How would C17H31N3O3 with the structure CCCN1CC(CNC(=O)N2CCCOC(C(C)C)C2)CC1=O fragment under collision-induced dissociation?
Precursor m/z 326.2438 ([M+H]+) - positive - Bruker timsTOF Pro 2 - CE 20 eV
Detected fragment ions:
84.0452(2.7) C4H6NO+
86.0609(8.4) C4H8NO+
142.1236(2.4) C8H16NO+
144.1389(100.0) C8H18NO+
157.1343(4.5) C8H17N2O+
170.1182(29.6) C9H16NO2+
183.1136(8.7) C9H15N2O2+
240.1712(3.4) C12H22N3O2+
258.1817(4.9) C12H24N3O3+
326.2446(64.3) C17H32N3O3+
CCS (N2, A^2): 172.0
